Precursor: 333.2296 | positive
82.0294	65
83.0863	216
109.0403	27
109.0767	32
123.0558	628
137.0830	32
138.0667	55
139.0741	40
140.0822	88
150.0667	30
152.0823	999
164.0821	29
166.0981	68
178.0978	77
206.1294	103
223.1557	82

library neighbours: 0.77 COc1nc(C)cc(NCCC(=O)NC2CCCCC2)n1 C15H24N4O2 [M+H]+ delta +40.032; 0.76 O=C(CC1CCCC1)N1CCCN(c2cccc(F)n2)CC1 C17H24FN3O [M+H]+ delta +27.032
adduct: [M+H]+
formula: C18H28N4O2
groups: amide; methoxy; piperidine; pyrimidine
smiles: COc1nc(C)cc(N2CCC(NC(=O)C3CCCCC3)CC2)n1
name: N-[1-(2-methoxy-6-methylpyrimidin-4-yl)piperidin-4-yl]cyclohexanecarboxamide
instrument: Bruker timsTOF Pro 2
collision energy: 60 eV
ccs: 190.3
